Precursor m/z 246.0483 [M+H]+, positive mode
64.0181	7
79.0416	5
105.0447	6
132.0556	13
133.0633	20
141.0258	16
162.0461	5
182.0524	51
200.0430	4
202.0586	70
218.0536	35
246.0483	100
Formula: C9H6F3N3O2
Top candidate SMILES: Cn1c(C(F)(F)F)nc2cncc(C(=O)O)c21
Instrument: Orbitrap ID-X, MSn scans merged into one pseudo-MS2
Which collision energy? NCE 20/40/60 merged
